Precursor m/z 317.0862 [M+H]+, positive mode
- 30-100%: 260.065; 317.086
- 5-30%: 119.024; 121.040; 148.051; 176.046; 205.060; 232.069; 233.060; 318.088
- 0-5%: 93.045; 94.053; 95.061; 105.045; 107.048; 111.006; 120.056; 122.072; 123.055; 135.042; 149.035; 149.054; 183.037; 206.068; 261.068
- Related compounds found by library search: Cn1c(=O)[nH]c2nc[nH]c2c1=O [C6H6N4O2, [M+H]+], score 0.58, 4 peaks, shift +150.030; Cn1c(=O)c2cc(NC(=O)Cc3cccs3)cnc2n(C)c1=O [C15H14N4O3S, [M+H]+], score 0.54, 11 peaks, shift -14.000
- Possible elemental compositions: C12H11F3N4O3 (+1.9 ppm), C9H16Cl2F2N6 (+2.4 ppm), C10H13F5N4S (+2.6 ppm), C10H22ClN2O3PS (+3.8 ppm), C12H14F2N4O2S (-5.2 ppm); 64 CHNOPSFCl formulas within 10 ppm
- Identify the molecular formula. C12H11F3N4O3
- Formula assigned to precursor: C12H12F3N4O3+
- Connectivity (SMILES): Cn1c(=O)c2cc(NC(=O)CC(F)(F)F)cnc2n(C)c1=O
- Instrument: Bruker timsTOF Pro 2
- CE: stepped 20/40/60 eV
- CCS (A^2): 168.3
